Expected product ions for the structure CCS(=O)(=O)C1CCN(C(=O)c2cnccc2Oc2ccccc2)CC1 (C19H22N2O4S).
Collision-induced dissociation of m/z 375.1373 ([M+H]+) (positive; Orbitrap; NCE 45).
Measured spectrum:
**5–30 %** 82.0651 [C5H8N+] 84.0807 [C5H10N+] 170.0601 [C11H8NO+] 171.0679 184.0757 185.0836 189.1023 [C11H13N2O+] 227.0817 [C13H11N2O2+] 241.0972 [C14H13N2O2+]
**> 30 %** 198.0549 [C12H8NO2+] 200.0705 [C12H10NO2+] 281.1285 [C17H17N2O2+]
